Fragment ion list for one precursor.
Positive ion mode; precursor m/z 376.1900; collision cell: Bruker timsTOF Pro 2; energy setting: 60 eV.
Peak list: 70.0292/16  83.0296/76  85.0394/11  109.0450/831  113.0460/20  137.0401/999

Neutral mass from [M+H]+: 376.1900 - 1.0073 = 375.1827 Da.
How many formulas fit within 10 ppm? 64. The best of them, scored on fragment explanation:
C14H23F2N7O3 -0.9 ppm, 100%
C17H22FN7O2 +2.2 ppm, 100%
C15H27FN5O3P -2.2 ppm, 100%
C16H26FN3O6 +5.8 ppm, 100%
Candidates C17H22FN7O2 and C14H23F2N7O3 share identical fragment coverage; final call C17H22FN7O2 (+2.2 ppm, RDBE 10).
Peak-by-peak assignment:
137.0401 C8H6FO+, loss of C9H17N7O
109.0450 C7H6F+, loss of C10H17N7O2; fluorobenzyl
The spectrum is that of 4-(3-fluoro-4-methylbenzoyl)-N-[1-(1-methyl-1H-1,2,3,4-tetrazol-5-yl)ethyl]piperazine-1-carboxamide, C17H22FN7O2, SMILES Cc1ccc(C(=O)N2CCN(C(=O)NC(C)c3nnnn3C)CC2)cc1F.
